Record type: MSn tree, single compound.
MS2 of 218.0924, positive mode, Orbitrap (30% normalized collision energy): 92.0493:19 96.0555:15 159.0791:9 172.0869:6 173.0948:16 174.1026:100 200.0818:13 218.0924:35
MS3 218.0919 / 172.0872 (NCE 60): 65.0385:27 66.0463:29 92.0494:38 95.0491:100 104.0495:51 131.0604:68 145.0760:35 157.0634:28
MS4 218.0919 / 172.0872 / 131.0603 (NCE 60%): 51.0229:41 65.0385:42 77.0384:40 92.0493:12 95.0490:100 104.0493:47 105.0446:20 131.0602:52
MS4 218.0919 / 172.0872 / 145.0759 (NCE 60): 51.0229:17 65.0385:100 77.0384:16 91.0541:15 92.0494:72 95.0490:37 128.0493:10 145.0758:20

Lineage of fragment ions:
C11H12N3O2+, minus CH2O2 gives C10H10N3+, minus C2H3N gives C8H7N2+
C11H12N3O2+, minus CH2O2 gives C10H10N3+, minus CHN gives C9H9N2+
- What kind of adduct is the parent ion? [M+H]+
- Candidate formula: C11H11N3O2
- Canonical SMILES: Cn1ccc(Nc2ccc(C(=O)O)cc2)n1
- Structure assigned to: 4-[(1-methyl-1H-pyrazol-3-yl)amino]benzoic acid
